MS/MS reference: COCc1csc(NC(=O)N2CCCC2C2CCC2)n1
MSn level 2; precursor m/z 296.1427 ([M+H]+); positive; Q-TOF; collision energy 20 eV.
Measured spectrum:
<mass>152.1077 264.1171 296.1431 126.1282 171.0231 138.9967 109.1015</mass>
<ab>999 842 192 128 99 87 75</ab>
<ion>"C9H14NO+" "C13H18N3OS+" "C14H22N3O2S+" "C8H16N+" "" "C5H3N2OS+" "C8H13+"</ion>
Ion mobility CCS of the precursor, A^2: 170.1
